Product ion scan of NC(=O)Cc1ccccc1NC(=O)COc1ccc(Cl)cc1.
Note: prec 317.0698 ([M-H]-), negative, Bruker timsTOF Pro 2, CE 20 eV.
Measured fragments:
126.011 (6), 126.996 (100), 132.045 (2), 184.019 (3), 216.058 (38), 242.039 (12), 256.054 (4), 259.063 (8), 274.064 (64), 317.071 (58)
